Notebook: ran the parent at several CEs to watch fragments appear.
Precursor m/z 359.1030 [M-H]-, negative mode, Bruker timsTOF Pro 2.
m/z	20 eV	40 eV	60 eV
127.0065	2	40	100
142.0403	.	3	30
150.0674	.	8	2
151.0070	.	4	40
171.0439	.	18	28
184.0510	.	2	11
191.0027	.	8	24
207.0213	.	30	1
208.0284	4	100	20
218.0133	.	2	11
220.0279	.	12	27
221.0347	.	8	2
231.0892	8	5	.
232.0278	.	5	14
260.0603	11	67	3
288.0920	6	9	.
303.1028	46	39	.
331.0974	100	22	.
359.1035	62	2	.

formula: C16H17ClN6O2
smiles: O=c1nc(C2CCCCN2Cc2cc(=O)n3cc(Cl)ccc3n2)[nH][nH]1
name: 5-[1-({7-chloro-4-oxo-4H-pyrido[1,2-a]pyrimidin-2-yl}methyl)piperidin-2-yl]-2,3-dihydro-1H-1,2,4-triazol-3-one
